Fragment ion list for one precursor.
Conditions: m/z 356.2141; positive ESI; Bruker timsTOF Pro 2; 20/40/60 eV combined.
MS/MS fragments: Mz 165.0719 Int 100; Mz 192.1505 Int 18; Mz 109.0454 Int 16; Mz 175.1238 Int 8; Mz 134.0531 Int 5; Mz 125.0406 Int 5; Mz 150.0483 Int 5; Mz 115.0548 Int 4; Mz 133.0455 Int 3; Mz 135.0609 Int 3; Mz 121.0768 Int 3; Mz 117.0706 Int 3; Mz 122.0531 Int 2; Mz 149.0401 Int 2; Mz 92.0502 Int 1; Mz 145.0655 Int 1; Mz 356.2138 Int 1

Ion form [M+H]+; neutral M computed as 356.2141 - 1.0073 = 355.2068.
32 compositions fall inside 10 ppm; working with C21H26FN3O (+2.3 ppm; RDBE 10).
Subformula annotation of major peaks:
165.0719 C10H10FO+, loss of C11H17N3
135.0609 C9H8F+, loss of C12H19N3O
134.0531 C9H7F+, loss of C12H20N3O
133.0455 C9H6F+, loss of C12H21N3O
125.0406 C7H6FO+, loss of C14H21N3
109.0454 C7H6F+, loss of C14H21N3O; fluorobenzyl
Bond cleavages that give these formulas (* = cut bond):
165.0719 *C1CCc2c1ccc(OC)c2F
135.0609 *c1ccc2c(c1F)CCC2*
134.0531 *c1ccc2c(c1F)CCC2*
133.0455 *c1ccc2c(c1F)CCC2*
Best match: N-(4-fluoro-5-methoxy-2,3-dihydro-1H-inden-1-yl)-1-[(pyridin-2-yl)methyl]piperidin-4-amine (C21H26FN3O), SMILES COc1ccc2c(c1F)CCC2NC1CCN(Cc2ccccn2)CC1
